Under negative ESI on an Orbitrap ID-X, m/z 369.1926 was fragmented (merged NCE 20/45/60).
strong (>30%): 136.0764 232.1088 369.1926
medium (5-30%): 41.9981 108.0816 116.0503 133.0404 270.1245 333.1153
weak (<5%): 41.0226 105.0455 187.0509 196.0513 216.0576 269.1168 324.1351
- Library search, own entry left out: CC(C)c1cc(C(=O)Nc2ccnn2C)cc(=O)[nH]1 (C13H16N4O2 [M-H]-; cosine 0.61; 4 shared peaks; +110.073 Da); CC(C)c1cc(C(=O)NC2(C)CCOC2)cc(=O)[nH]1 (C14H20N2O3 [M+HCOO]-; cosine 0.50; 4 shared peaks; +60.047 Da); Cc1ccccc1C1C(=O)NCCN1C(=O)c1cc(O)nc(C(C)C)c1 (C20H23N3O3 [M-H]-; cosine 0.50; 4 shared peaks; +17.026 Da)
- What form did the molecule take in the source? [M-H]-
- Neutral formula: C20H26N4O3
- What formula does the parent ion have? C20H25N4O3-
- Predicted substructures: amide; tertiary amine; benzene ring; pyridine
- Candidate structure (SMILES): CC(C)c1cc(C(=O)Nc2ccc(NC(=O)CCN(C)C)cc2)cc(=O)[nH]1
